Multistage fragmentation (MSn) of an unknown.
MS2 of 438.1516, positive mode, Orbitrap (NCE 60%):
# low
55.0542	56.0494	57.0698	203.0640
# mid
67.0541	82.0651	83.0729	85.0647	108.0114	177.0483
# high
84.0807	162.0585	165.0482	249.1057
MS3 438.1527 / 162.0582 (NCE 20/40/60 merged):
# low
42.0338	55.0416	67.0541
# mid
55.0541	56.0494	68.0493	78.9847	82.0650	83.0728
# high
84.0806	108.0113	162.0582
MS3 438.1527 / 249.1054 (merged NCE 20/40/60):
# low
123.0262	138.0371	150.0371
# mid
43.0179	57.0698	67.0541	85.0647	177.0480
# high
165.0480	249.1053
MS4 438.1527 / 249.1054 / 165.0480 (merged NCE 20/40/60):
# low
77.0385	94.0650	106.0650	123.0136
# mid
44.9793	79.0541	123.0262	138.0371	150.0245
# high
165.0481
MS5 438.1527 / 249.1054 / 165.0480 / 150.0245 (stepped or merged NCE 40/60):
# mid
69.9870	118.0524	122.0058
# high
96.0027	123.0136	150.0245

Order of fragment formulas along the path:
C20H28N3O4S2+, minus C14H16N2O2S gives C6H12NO2S+
C20H28N3O4S2+, minus C7H11NO3S gives C13H17N2OS+, minus C5H8O gives C8H9N2S+, minus CH3 gives C7H6N2S+
How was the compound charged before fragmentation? [M+H]+. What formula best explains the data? C20H27N3O4S2. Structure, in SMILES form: Cc1cccc2sc(N(CC3CCCO3)C(=O)C3CCN(S(C)(=O)=O)CC3)nc12.
